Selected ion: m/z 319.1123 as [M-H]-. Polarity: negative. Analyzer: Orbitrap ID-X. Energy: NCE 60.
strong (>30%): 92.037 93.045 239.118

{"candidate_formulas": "C16H20N2O3S (+0.4 ppm), C11H23F3N2OS2 (-2.5 ppm), C14H25O4PS (-4.8 ppm), C9H23ClFN4O3P (+4.8 ppm); 29 CHNOPSFCl formulas within 5 ppm", "formula": "C16H20N2O3S", "groups": "methoxy; sulfonamide; benzene ring; pyridine", "smiles": "COc1ccc(C(C)(C)C)cc1S(=O)(=O)Nc1cccnc1"}
